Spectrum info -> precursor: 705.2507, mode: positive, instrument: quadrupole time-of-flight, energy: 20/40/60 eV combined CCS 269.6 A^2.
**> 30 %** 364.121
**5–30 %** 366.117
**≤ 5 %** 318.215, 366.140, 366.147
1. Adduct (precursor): [2M+Na]+
2. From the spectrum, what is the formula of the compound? C17H19N5OS
3. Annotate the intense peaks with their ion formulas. 364.121 C17H19N5NaOS+
